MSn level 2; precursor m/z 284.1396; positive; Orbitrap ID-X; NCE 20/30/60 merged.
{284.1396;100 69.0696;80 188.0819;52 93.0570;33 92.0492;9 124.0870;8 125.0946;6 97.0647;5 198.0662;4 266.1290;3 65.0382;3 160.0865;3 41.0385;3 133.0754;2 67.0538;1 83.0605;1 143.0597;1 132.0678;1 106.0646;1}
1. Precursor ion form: [M+H]+
2. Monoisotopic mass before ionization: 283.1321
3. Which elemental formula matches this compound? C16H17N3O2
4. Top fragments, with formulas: 188.0819 C10H10N3O+, 93.0570 C6H7N+, 69.0696 C5H9+
5. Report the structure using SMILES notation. O=C(Nc1ccc(Oc2cnccn2)cc1)C1CCCC1
